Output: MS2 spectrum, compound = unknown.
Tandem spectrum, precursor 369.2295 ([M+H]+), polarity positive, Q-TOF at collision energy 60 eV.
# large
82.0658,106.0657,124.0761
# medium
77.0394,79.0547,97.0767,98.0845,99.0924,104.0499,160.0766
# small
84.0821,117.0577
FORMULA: C21H28N4O2
GROUPS: lactam; tertiary amine; benzene ring; piperazine
SMILES: C1(=O)C(N2CCN(CCc3c(C)noc3C)CC2)CCN1c1ccccc1
